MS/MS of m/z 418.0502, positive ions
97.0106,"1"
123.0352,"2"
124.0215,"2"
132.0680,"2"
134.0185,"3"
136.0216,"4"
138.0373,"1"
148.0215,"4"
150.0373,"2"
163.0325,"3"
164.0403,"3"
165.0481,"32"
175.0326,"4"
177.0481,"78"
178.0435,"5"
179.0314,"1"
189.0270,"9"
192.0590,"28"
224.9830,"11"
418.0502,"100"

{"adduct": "[M+H]+", "formula": "C16H14F3N3O3S2", "precursor_ion": "C16H15F3N3O3S2+", "fragments": "224.9830 C7H4F3O3S+, 192.0590 C9H10N3S+, 165.0481 C8H9N2S+", "groups": "sulfonamide, benzene ring, thiophene, pyrazole, trifluoromethyl", "smiles": "Cn1nc(-c2cccs2)cc1CNS(=O)(=O)c1ccc(OC(F)(F)F)cc1", "instrument": "Orbitrap ID-X", "collision_energy": "merged NCE 20/45/60"}
